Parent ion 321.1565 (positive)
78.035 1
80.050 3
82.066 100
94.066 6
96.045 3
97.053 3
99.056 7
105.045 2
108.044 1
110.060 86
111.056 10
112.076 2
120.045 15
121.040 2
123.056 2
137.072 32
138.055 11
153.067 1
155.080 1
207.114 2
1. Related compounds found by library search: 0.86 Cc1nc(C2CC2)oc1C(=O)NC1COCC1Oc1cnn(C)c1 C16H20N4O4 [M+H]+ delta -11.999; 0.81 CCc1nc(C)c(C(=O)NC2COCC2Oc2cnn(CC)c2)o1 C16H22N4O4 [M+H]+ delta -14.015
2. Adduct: [M+H]+
3. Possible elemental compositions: C12H21FN4O5 (-1.2 ppm), C15H20N4O4 (+2.4 ppm), C14H24O8 (+6.6 ppm), C15H23ClF2N2O (+7.9 ppm), C12H24N4O4S (-8.1 ppm); 30 CHNOPSFCl formulas within 10 ppm
4. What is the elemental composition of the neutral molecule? C15H20N4O4
5. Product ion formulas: 138.055 C7H8NO2+, 137.072 C7H9N2O+, 120.045 C7H6NO+, 110.060 C6H8NO+, 82.066 C5H8N+
6. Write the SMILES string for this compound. CCc1nc(C)c(C(=O)NC2COCC2Oc2cnn(C)c2)o1
7. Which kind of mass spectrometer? Bruker timsTOF Pro 2
8. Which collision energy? 60 eV
9. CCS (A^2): 176.4
